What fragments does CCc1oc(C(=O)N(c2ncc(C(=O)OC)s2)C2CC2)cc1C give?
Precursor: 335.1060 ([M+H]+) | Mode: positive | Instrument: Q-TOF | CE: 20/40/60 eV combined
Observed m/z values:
**S > 30 %** 137.060 [C8H9O2+]
**M 5–30 %** 79.054 [C6H7+]	81.070 [C6H9+]	335.107 [C16H19N2O4S+]
**W ≤ 5 %** 176.108 [C11H14NO+]
CCS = 177.1
